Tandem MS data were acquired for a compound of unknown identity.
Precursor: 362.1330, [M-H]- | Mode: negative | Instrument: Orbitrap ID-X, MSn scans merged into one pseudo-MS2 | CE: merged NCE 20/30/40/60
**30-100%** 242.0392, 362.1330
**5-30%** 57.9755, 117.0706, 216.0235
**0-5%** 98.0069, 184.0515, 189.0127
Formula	C21H21N3OS
Smiles	CCC(C(=O)Nc1cccc(-c2cn3c(n2)SCC3)c1)c1ccccc1
